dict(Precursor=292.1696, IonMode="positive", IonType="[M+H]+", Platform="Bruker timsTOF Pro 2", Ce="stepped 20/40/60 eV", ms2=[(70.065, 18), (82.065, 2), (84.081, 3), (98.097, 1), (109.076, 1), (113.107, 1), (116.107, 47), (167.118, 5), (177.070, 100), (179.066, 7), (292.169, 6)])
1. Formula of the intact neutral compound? C12H25N3O3S
2. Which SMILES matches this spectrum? CNCC1CCCN1S(=O)(=O)N1CC(C)OCC1C
